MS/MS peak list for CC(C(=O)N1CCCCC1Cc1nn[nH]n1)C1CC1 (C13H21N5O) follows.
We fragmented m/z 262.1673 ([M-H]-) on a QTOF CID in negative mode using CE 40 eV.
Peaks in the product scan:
# Big peaks [above 30% of base peak]
136.064 / 166.109
# Mid-size peaks [5-30%]
135.057 / 138.103 / 219.138 / 262.167
# Small peaks [below 5%]
95.050 / 106.042 / 121.077 / 134.061 / 149.072 / 160.077
Collision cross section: 167.9
